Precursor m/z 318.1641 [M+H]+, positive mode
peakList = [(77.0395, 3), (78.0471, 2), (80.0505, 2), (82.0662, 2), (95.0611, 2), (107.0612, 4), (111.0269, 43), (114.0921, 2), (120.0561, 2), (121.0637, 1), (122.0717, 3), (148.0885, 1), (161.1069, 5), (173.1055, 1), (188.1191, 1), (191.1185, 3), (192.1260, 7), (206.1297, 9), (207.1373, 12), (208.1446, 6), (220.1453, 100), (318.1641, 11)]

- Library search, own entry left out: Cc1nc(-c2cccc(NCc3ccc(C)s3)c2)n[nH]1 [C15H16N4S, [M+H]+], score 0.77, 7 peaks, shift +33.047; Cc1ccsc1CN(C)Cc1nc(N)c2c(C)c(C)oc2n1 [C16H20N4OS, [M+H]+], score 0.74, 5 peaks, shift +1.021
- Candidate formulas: C14H24FN3O2S (-1.6 ppm), C17H23N3OS (+2.0 ppm), C14H21F2N3O3 (+5.4 ppm), C11H23ClF3N5 (-8.1 ppm), C14H27N3OS2 (-8.6 ppm); 30 CHNOPSFCl formulas within 10 ppm
- Chemical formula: C17H23N3OS
- Assigned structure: Cc1ccc(CNc2ccc(N3CCC(CO)CC3)cn2)s1
- Instrument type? Bruker timsTOF Pro 2
- Which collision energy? 20/40/60 eV combined
- Collision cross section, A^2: 181.3
